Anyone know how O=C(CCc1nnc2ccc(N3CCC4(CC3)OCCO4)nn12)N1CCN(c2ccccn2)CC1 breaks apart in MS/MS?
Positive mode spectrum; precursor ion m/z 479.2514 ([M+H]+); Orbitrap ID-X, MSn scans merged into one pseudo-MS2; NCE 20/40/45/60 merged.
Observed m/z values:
78.0337 3 C5H4N+
87.0439 8 C4H7O2+
99.0439 13 C5H7O2+
147.0663 4 C7H7N4+
160.0617 4 C7H6N5+
174.0774 5 C8H8N5+
178.0723 2
202.0722 8 C9H8N5O+
274.1299 48 C13H16N5O2+
288.1456 5 C14H18N5O2+
316.1403 100 C15H18N5O3+
479.2505 45 C24H31N8O3+
